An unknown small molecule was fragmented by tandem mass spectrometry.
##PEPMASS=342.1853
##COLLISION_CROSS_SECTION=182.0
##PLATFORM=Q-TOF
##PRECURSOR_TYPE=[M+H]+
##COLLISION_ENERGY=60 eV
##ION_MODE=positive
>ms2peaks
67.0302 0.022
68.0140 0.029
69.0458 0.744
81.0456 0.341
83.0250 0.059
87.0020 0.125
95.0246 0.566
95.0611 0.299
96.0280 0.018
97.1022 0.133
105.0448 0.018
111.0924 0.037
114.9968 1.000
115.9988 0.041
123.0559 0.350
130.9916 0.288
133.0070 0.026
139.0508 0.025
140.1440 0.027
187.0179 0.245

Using [M+H]+, the arithmetic 342.1853 - 1.0073 gives 341.1780 Da for M.
Formula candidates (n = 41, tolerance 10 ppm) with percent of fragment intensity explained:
C14H21F2N7O +1.3 ppm, 65%
C16H27N3O3S +2.1 ppm, 98%
C10H28N7O2PS +5.1 ppm, 71%
C9H24FN9O2S +6.6 ppm, 72%
best_formula=C16H27N3O3S ppm_error=+2.1 rdbe=5
Peak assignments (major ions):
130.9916 C3H3N2O2S+, loss of C13H25NO
114.9968 C3H3N2OS+, loss of C13H25NO2
111.0924 C6H11N2+, loss of C10H17NO3S
97.1022 C7H13+, loss of C9H15N3O3S
95.0611 C5H7N2+, loss of C11H21NO3S
87.0020 C2H3N2S+, loss of C14H25NO3
69.0458 C3H5N2+, loss of C13H23NO3S
Output: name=N-(2-methylcyclohexyl)-2-{[1-(propan-2-yl)-1H-imidazol-2-yl]sulfonyl}propanamide; formula=C16H27N3O3S; smiles=CC1CCCCC1NC(=O)C(C)S(=O)(=O)c1nccn1C(C)C
